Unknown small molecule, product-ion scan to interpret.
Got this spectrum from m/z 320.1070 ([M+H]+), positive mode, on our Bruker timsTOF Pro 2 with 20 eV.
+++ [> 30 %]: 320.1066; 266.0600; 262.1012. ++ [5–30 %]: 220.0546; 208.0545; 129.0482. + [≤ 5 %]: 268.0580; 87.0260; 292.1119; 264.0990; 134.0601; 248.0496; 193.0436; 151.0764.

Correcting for [M+H]+, the parent compound comes out at 320.1070 - 1.0073 = 319.0997 Da.
10 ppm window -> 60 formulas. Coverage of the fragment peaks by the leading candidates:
C7H19ClFN7O2S +1.2 ppm, 95%
C15H17N3O3S +2.1 ppm, 95%
C13H19FNO5P +3.9 ppm, 95%
C9H18N7O2PS +5.3 ppm, 95%
Fragment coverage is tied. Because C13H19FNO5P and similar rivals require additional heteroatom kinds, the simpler C15H17N3O3S is chosen (+2.1 ppm; RDBE 9).
Candidate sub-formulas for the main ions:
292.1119 C14H18N3O2S+, loss of carbon monoxide (CO)
266.0600 C11H12N3O3S+, loss of C4H6
262.1012 C13H16N3OS+, loss of C2H2O2
220.0546 C10H10N3OS+, loss of C5H8O2
208.0545 C9H10N3OS+, loss of C6H8O2
Record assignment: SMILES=COc1ccc(-c2nsc(NC(=O)COCC3CC3)n2)cc1; formula=C15H17N3O3S
